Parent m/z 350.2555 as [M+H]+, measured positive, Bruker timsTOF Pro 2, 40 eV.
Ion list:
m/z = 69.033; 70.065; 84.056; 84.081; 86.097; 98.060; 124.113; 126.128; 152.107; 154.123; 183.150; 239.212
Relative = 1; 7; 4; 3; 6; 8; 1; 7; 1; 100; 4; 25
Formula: C18H31N5O2
Groups: amide; tertiary amine; pyrrolidine; pyrazole
Smiles: CC(C)CC(NC(=O)C1CCN(CC(C)C)C1)C(=O)Nc1cc[nH]n1
